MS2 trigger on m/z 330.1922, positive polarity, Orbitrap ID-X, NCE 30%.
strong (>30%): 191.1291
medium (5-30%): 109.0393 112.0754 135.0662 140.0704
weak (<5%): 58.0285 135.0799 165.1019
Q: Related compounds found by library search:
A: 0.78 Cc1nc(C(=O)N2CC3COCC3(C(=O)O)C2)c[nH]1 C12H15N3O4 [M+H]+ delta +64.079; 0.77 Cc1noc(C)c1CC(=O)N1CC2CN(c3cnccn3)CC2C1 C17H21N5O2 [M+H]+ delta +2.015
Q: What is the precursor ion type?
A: [M+H]+
Q: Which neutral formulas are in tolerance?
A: C17H23N5O2 (-0.8 ppm), C9H25ClFN9O (-1.6 ppm), C12H26F3N5S (-3.6 ppm), C14H29F2NO3S (+4.0 ppm), C14H24FN5O3 (-4.2 ppm); 13 CHNOPSFCl formulas within 5 ppm
Q: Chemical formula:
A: C17H23N5O2
Q: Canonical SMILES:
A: c1cc(-c2noc(C3(C(=O)NC)CCC3)n2)ncc1NC(C)(C)C
